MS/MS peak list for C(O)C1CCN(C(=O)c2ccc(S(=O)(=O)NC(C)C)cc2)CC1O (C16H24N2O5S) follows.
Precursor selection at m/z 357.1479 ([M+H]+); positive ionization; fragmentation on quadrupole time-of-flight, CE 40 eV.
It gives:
226.0544	100	C10H12NO3S+
162.0922	51	C10H12NO+
105.0342	23	C7H5O+
184.0075	19	C7H6NO3S+
121.0298	16	C7H5O2+
120.0449	10	C7H6NO+
96.0811	4	C6H10N+
77.0395	3	C6H5+
114.0922	2	C6H12NO+
CCS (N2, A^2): 187.8
